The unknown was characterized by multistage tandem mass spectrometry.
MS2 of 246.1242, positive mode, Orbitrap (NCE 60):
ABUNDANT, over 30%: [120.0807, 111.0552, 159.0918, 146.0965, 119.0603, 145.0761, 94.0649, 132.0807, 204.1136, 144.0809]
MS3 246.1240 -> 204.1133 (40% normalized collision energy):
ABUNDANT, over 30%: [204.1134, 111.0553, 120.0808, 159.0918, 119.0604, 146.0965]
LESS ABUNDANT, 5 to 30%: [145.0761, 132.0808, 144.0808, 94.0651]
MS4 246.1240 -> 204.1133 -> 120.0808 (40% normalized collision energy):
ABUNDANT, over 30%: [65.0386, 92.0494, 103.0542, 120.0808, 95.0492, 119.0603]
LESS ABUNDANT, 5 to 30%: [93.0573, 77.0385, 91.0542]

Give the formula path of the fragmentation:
C13H16N3O2+ -(C2H2O)-> C11H14N3O+
adduct	[M+H]+
formula	C13H15N3O2
smiles	CC(=O)Nc1ccc(C2=NNC(=O)CC2C)cc1
